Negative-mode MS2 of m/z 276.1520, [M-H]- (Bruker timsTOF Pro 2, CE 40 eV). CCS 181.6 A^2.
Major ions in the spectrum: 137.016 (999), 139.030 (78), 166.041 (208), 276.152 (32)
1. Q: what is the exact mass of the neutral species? 277.1590
2. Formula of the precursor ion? C15H19FN3O-
3. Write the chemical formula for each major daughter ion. 137.016 C6H2FN2O-
4. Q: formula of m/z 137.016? C6H2FN2O-
5. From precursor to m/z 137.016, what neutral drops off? C9H17N
6. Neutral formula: C15H20FN3O
7. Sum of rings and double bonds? 7
8. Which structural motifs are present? urea, pyridine, aryl fluoride
9. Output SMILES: C1(C2CCCCC2)CN(C(=O)Nc2ccc(F)nc2)C1
